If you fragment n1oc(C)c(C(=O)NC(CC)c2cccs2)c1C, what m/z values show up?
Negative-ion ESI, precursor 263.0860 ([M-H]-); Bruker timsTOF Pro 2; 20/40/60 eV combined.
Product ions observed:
# mz	Intensity	ion
82.996	0.60	C4H3S-
96.046	0.73	C5H6NO-
121.043	0.04
123.030	0.06
138.044	0.29	C6H6N2O2-
206.063	0.12
233.039	0.11	C11H9N2O2S-
263.086	1.00	C13H15N2O2S-
Ion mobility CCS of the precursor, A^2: 160.3
